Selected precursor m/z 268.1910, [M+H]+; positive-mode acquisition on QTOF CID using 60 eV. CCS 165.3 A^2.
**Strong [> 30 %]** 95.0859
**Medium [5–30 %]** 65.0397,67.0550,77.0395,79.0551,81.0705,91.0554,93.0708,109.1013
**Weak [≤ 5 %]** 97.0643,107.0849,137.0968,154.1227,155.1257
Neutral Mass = 267.1834
Precursor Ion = C15H26NO3+
Formula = C15H25NO3
Groups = amide, alcohol
Smiles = O=C(CC1CC2CCC1C2)NC1(CO)CCOCC1
Name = 2-{bicyclo[2.2.1]heptan-2-yl}-N-[4-(hydroxymethyl)oxan-4-yl]acetamide
